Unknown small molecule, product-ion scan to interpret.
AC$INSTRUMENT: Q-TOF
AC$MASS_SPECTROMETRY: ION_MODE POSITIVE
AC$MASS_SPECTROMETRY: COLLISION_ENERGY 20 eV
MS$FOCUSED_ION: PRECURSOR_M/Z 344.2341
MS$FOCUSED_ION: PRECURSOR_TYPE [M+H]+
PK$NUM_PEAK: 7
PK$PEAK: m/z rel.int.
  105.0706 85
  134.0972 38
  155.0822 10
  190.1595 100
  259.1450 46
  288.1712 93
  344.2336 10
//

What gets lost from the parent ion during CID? C4H8 (butene) to 288.1712
Formula: C20H29N3O2
Substructures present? tertiary amine, benzene ring
Candidate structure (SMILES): c1cc(CN(Cc2nnc(C3CCCOC3)o2)C(C)(C)C)ccc1C
